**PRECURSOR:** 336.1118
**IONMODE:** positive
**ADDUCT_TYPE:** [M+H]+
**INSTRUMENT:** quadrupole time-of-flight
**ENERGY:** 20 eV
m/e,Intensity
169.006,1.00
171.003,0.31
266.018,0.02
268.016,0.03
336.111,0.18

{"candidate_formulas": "C16H18ClN3O3 (+2.5 ppm), C15H23Cl2NO3 (-2.9 ppm), C13H22Cl2F3NO (+4.4 ppm), C13H18FNO8 (+8.6 ppm), C15H15F2N5S (+8.7 ppm); 74 CHNOPSFCl formulas within 10 ppm", "formula": "C16H18ClN3O3", "fragments": "169.006 C8H6ClO2+", "rdbe": "9", "smiles": "Cc1noc(C2CCCN(Cc3cc(Cl)c4c(c3)OCO4)C2)n1", "name": "1-[(7-chloro-1,3-dioxaindan-5-yl)methyl]-3-(3-methyl-1,2,4-oxadiazol-5-yl)piperidine"}
